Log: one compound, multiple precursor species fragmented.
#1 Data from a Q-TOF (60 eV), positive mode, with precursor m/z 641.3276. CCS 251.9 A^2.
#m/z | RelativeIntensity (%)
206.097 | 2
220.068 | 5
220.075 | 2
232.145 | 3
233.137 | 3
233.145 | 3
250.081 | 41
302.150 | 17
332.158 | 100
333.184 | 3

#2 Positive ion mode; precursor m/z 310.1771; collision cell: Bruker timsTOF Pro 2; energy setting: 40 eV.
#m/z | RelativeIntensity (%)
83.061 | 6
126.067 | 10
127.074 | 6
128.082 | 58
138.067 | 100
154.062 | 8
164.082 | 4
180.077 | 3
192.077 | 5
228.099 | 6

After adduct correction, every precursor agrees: 309.1692 from 641.3276 as [2M+Na]+, 309.1698 from 310.1771 as [M+H]+.
What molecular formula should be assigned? C15H23N3O4. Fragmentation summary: from the [2M+Na]+ precursor, 332.158 C15H23N3NaO4+; 250.081 C9H13N3NaO4+; 232.145 C13H18N3O+. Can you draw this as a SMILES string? Cc1c(NC(=O)C2(O)COC2)c(=O)n(C2CCCCC2)n1C. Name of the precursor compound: N-(2-cyclohexyl-1,5-dimethyl-3-oxo-2,3-dihydro-1H-pyrazol-4-yl)-3-hydroxyoxetane-3-carboxamide.
